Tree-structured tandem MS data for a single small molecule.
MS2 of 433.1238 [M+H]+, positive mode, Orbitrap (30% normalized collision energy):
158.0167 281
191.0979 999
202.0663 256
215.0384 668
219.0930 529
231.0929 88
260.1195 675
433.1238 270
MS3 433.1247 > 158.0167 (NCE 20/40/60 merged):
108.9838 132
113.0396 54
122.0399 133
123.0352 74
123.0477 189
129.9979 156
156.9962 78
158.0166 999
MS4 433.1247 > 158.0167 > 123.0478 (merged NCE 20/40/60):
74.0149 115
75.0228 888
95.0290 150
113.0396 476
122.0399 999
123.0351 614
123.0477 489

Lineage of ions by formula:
C21H20ClF2N4O2+ -(C14H14FN3O2)-> C7H6ClFN+ -(Cl)-> C7H6FN+
Q: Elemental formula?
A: C21H19ClF2N4O2
Q: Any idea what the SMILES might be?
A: O=C(CN1CCC2(CC1)N=C(c1cccc(F)c1)C(=O)N2)Nc1ccc(F)c(Cl)c1
